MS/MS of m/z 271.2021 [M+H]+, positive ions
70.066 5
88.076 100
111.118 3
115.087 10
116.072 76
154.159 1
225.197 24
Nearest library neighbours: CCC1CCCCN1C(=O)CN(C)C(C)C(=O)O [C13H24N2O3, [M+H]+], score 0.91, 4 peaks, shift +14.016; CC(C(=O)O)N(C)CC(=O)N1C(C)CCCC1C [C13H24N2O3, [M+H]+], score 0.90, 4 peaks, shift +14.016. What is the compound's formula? C14H26N2O3. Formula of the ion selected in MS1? C14H27N2O3+. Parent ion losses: CH2O2 (formic acid (or H2O + CO)) to 225.197. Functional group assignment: carboxylic acid; amide; tertiary amine. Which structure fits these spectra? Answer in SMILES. CC1CCCC(NC(=O)CN(C)C(C)C(=O)O)C1C. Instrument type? Bruker timsTOF Pro 2. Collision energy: 40 eV. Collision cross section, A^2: 171.3.
